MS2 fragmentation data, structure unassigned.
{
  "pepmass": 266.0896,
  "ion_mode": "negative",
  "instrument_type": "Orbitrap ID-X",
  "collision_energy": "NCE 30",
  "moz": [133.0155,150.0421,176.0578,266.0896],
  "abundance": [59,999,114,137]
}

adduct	[M-H]-
formula	C10H13N5O4
smiles	Nc1nc(=O)c2ncn(C3CC(O)C(CO)O3)c2[nH]1
name	Deoxyguanosine
